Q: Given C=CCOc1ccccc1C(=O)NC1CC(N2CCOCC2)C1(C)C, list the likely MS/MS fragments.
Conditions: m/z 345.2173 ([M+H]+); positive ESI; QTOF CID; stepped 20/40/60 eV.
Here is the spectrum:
77.0386; 0.05 [C6H5+]
79.0543; 0.05 [C6H7+]
81.0700; 0.03 [C6H9+]
91.0543; 0.04 [C7H7+]
103.0546; 0.03 [C8H7+]
105.0701; 0.20 [C8H9+]
113.0840; 0.05 [C6H11NO+]
115.0546; 0.10 [C9H7+]
121.0288; 0.05 [C7H5O2+]
133.0290; 0.25 [C8H5O2+]
133.0654; 0.14 [C9H9O+]
148.0400; 0.04 [C8H6NO2+]
161.0604; 0.45 [C10H9O2+]
168.1388; 0.13 [C10H18NO+]
211.1443; 0.05 [C11H19N2O2+]
345.2179; 1.00 [C20H29N2O3+]
Ion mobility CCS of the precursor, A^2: 184.1
